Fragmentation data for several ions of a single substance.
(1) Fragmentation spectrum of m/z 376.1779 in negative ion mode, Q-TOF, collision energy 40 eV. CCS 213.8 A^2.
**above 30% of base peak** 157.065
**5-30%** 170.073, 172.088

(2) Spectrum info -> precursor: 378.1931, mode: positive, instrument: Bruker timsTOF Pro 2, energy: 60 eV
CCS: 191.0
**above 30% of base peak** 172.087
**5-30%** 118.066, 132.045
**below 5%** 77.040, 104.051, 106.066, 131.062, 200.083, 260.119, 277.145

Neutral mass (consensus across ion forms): 377.1852 from 376.1779 as [M-H]-; 377.1858 from 378.1931 as [M+H]+
Composition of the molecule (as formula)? C21H23N5O2
Which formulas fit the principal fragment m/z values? from the [M+H]+ precursor, 200.083 C11H10N3O+, 172.087 C10H10N3+, 132.045 C8H6NO+, 118.066 C8H8N+
Structure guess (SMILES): CC(=O)N(C)Cc1cccc(NC(=O)Cc2nnc(-c3ccccc3)n2C)c1
Which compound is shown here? N-methyl-N-({3-[2-(4-methyl-5-phenyl-4H-1,2,4-triazol-3-yl)acetamido]phenyl}methyl)acetamide
